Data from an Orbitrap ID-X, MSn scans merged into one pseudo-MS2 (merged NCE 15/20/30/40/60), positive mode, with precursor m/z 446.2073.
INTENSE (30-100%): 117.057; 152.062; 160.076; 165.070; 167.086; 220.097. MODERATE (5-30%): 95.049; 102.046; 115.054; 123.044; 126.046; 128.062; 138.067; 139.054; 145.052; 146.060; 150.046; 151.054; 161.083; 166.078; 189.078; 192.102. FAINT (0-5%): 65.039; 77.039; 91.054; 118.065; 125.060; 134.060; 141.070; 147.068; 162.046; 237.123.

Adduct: [M+H]+
Candidate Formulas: C26H27N3O4 (-0.3 ppm), C12H32N9O5PS (+3.5 ppm), C19H38ClFNO3PS (+4.0 ppm), C16H28ClF4N7O (+4.5 ppm); 74 CHNOPSFCl formulas within 5 ppm
Formula: C26H27N3O4
Precursor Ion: C26H28N3O4+
Smiles: c1(OC)cc(N2CC(NC(=O)NC(c3ccccc3)c3ccccc3)CC2=O)ccc1OC
